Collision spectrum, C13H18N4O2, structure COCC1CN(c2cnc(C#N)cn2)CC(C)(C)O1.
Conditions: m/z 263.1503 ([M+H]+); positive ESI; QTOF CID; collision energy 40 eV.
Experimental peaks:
Large: 106.041, 107.049, 120.056, 132.055, 133.052, 147.067, 159.067
Medium: 145.051
